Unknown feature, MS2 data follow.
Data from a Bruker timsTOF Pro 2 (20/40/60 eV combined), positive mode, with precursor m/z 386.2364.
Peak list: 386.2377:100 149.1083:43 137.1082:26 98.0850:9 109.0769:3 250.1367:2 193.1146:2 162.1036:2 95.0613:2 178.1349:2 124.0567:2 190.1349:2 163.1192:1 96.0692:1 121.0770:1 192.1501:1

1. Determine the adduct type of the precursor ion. [M+H]+
2. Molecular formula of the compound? C21H28FN5O
3. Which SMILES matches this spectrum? Cc1nc2n(c1CN1CCN(C(C(N)=O)c3ccc(F)cc3)CC1)CCCC2
